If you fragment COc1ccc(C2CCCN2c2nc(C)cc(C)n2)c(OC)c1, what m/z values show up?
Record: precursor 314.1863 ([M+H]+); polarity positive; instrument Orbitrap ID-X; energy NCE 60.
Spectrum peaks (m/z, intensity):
intense [>30%] | 176.118
moderate [5-30%] | 125.071; 161.095; 174.103
faint [<5%] | 109.076; 119.060; 124.086; 135.091; 136.087; 147.092; 159.092; 160.087
